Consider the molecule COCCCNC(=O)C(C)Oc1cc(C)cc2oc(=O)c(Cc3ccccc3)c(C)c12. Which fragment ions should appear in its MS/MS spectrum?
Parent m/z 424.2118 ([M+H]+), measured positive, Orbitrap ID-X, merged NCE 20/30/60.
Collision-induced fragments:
m/z 58.0648;39,91.0539;34,112.0754;30,113.0832;100,116.1067;29,203.0703;43,392.1855;76,424.2117;43.
